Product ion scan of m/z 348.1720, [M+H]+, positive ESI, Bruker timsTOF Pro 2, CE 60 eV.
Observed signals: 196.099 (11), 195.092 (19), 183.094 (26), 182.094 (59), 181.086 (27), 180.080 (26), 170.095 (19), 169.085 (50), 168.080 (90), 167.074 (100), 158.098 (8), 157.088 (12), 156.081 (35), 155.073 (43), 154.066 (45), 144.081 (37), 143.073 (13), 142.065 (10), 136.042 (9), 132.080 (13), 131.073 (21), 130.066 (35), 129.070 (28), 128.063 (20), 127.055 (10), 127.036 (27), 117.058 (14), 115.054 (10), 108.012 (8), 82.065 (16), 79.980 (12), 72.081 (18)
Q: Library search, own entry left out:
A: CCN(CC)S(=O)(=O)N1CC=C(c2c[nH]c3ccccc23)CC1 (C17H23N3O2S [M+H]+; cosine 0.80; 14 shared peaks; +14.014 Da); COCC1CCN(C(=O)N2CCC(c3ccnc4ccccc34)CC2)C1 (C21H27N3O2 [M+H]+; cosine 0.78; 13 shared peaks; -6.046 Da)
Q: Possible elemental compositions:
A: C11H28ClFN5O2P (-1.7 ppm), C12H28Cl2FN5O (-2.2 ppm), C21H21N3O2 (+3.9 ppm), C18H25N3O2S (-5.8 ppm), C26H21N (-7.7 ppm); 49 CHNOPSFCl formulas within 10 ppm
Q: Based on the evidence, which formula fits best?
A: C18H25N3O2S
Q: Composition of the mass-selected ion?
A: C18H26N3O2S+
Q: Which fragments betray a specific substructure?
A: 130.066 = indolylmethyl (quinolinium)
Q: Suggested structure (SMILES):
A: c1ccc2[nH]c(C)c(C3=CCN(S(=O)(=O)N(CC)CC)CC3)c2c1
